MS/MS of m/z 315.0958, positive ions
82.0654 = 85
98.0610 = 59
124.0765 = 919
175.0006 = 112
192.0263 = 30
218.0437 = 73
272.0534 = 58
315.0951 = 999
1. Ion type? [M+H]+
2. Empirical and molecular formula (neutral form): C14H13F3N2O3
3. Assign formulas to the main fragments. 218.0437 C9H7F3NO2+, 192.0263 C7H5F3NO2+, 175.0006 C7H2F3O2+, 98.0610 C5H8NO+, 82.0654 C5H8N+
4. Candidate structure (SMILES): Cc1noc(C)c1C(C)NC(=O)c1cc(F)c(F)c(O)c1F
5. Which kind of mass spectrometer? Bruker timsTOF Pro 2
6. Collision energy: 20 eV
7. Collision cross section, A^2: 169.0
